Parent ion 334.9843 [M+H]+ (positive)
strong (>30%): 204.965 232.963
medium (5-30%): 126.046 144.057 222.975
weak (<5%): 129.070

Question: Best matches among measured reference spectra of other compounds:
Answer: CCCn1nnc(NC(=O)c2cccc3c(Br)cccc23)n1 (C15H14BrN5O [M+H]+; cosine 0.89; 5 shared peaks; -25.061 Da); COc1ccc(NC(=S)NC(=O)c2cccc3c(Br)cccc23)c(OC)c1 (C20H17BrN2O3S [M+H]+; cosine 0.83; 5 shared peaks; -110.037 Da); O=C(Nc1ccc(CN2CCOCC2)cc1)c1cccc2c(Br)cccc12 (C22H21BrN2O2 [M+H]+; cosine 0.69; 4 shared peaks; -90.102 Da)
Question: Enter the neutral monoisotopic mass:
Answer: 333.9775
Question: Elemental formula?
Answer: C14H11BrN2OS
Question: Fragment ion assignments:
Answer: 204.965 C10H6Br+, 126.046 C10H6+
Question: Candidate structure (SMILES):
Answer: O=C(NC1=NCCS1)c1cccc2c(Br)cccc12
Question: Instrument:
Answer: Orbitrap ID-X
Question: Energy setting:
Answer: NCE 60
